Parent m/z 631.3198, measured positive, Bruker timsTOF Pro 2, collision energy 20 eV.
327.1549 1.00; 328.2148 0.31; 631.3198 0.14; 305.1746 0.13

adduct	[2M+Na]+
formula	C14H20N6O2
